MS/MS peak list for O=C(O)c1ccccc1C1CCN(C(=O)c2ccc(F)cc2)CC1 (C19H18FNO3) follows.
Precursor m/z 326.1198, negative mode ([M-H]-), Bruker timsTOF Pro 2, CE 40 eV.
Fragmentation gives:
strong (>30%): 95.031 [C6H4F-] 162.036 [C9H5FNO-] 164.052 [C9H7FNO-] 186.093 [C12H12NO-]
medium (5-30%): 108.045 [C6H6NO-] 137.041 [C8H6FO-] 138.036 [C7H5FNO-] 148.056 [C9H7FN-] 150.036 [C8H5FNO-] 158.097 [C11H12N-] 176.052 [C10H7FNO-] 280.115 [C18H15FNO-]
weak (<5%): 117.072 123.025 [C7H4FO-] 150.071 [C9H9FN-] 282.132 [C18H17FNO-]
CCS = 182.1
